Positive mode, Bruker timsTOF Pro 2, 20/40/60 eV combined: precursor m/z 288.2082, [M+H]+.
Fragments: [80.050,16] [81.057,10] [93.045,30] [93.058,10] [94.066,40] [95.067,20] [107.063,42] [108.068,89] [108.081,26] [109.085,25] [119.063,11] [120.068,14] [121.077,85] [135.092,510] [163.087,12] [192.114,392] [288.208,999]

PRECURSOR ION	C17H26N3O+
FORMULA	C17H25N3O
RDBE	7
SMILES	Cn1cc2c(n1)CCCC2C(=O)N1CC(C)(C)C1C1CC1
